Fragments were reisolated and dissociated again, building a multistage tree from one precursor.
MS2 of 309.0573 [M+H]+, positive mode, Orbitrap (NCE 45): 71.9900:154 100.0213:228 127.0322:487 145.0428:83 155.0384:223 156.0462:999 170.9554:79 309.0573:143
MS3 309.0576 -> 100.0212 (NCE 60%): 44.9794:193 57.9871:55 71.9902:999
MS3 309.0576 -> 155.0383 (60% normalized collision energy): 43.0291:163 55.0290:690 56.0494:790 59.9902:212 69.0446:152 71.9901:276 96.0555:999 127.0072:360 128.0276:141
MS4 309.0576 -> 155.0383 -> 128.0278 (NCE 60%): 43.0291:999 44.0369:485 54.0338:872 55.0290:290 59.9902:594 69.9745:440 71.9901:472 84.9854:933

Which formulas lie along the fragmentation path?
C13H14ClN4OS+ -(C8H7ClO)-> C5H7N4S+ -(CHN)-> C4H6N3S+
Candidate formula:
C13H13ClN4OS
Connectivity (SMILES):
O=C(CSC1=NNC2=NCCCN21)c1ccc(Cl)cc1
